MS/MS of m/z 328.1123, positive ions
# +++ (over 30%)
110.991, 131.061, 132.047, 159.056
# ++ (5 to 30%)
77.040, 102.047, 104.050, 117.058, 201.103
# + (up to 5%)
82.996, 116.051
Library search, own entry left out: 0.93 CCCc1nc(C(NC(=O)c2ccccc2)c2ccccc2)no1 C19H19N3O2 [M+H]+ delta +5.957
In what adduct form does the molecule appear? [M+H]+
Give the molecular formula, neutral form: C17H17N3O2S
Fragment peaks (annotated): 201.103 C12H13N2O+, 159.056 C9H7N2O+, 131.061 C8H7N2+, 117.058 C8H7N+, 110.991 C5H3OS+, 104.050 C7H6N+, 82.996 C4H3S+, 77.040 C6H5+
Deduced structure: CCCc1nc(C(NC(=O)c2ccsc2)c2ccccc2)no1
MS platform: Bruker timsTOF Pro 2
Collision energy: 40 eV
Collision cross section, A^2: 267.0
